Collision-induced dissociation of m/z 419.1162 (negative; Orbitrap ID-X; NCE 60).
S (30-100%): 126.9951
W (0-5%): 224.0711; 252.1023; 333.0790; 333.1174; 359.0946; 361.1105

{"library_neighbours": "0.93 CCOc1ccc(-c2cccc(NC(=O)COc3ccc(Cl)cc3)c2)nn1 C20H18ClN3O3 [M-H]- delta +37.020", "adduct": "[M-H]-", "neutral_mass": "420.1241", "formula": "C24H21ClN2O3", "precursor_ion": "C24H20ClN2O3-", "fragments": "361.1105 C22H18ClN2O-, 252.1023 C16H14NO2-, 126.9951 C6H4ClO-", "smiles": "C1Cc2ccc(NC(=O)COc3ccc(Cl)cc3)cc2N(C(=O)c2ccccc2)C1"}
